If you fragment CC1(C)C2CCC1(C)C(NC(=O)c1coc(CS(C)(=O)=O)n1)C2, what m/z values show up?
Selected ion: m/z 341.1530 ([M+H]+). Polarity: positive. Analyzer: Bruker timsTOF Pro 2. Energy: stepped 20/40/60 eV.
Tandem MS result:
{79.055, 14} C6H7+ / {81.071, 100} C6H9+ / {95.086, 22} C7H11+ / {109.016, 10} C5H3NO2+ / {137.133, 73} C10H17+ / {188.002, 21} C6H6NO4S+ / {205.028, 47} / {341.154, 11} C16H25N2O4S+
CCS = 184.9
